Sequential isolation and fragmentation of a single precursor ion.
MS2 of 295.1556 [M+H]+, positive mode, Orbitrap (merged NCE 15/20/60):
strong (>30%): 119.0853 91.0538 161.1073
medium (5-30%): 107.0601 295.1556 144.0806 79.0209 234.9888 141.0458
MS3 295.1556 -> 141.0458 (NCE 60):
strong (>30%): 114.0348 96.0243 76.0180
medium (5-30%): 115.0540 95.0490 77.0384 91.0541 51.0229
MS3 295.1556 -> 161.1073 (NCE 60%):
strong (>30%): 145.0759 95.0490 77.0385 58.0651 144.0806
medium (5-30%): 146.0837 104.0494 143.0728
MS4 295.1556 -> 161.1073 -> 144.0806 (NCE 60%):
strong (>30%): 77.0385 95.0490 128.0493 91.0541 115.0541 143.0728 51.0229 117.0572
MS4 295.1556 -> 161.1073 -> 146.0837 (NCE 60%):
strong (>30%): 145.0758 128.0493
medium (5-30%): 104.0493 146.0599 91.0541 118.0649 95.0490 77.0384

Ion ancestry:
C17H19N4O+ -(C8H14N2O)-> C9H5N2+
C17H19N4O+ -(C7H6N2O)-> C10H13N2+ -(H3N)-> C10H10N+
C17H19N4O+ -(C7H6N2O)-> C10H13N2+ -(CH3)-> C9H10N2+
formula	C17H18N4O
smiles	CC(c1cnccn1)c1nc(C(C)(C)c2ccccc2)no1
